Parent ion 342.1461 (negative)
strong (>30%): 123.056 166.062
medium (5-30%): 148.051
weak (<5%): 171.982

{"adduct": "[M+CH3COO]-", "formula": "C16H17N3O2", "fragments": "148.051 C7H6N3O-, 123.056 C6H7N2O-", "smiles": "c1(C(=O)N2CC(OC)Cc3ccccc32)cnc(C)cn1", "instrument": "Bruker timsTOF Pro 2", "collision_energy": "40 eV", "ccs": "191.9"}
